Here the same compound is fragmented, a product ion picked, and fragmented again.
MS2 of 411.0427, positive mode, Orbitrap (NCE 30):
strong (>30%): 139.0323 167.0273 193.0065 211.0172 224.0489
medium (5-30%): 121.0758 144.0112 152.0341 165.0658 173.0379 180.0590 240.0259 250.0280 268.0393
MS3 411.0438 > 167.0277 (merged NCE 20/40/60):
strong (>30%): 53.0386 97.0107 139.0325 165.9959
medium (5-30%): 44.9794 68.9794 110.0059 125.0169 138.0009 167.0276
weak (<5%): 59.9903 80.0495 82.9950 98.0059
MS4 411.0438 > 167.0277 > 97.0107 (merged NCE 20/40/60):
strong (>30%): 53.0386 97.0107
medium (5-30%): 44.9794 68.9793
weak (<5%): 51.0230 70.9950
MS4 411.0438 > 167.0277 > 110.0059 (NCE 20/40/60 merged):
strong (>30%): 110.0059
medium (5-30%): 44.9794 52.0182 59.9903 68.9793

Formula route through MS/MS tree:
C15H15N4O6S2+ -(C8H8N2O5S)-> C7H7N2OS+ -(C2H3NO)-> C5H4NS+
{"adduct": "[M+H]+", "formula": "C15H14N4O6S2", "smiles": "Nc1nc(C(=CCC(=O)O)C(=O)NC2C(=O)N3C(C(=O)O)=CCSC23)cs1", "name": "ceftibuten"}
